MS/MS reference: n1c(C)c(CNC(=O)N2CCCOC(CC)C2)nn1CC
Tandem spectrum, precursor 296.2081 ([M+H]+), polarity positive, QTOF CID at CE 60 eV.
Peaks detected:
mz,intensity
84.0450,4
84.0813,7
86.0606,2
86.0972,5
96.0562,100
100.0764,2
112.1128,3
124.0880,50
130.1243,6
Ion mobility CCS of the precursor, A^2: 173.3
